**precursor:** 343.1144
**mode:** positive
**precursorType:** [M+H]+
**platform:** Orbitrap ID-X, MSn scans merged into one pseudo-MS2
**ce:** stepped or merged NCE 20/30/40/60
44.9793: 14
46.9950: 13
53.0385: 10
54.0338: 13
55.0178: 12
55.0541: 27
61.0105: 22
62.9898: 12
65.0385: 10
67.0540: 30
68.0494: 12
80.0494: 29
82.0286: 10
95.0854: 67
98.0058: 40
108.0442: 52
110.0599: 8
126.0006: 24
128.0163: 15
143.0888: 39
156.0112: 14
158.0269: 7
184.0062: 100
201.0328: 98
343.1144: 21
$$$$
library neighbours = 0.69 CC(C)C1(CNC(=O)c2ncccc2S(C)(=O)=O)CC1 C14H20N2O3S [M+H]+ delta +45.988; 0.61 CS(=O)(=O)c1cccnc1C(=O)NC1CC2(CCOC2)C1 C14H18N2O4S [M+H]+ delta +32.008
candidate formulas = C15H22N2O3S2 (-0.2 ppm), C7H19Cl2F3N8 (+2.8 ppm), C12H20F2N2O5S (+3.0 ppm), C10H17F3N6O2S (-4.3 ppm), C15H25ClF2S2 (+5.0 ppm); 44 CHNOPSFCl formulas within 5 ppm
formula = C15H22N2O3S2
smiles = C1(NC(=O)c2ncccc2S(C)(=O)=O)CCC(CSC)CC1
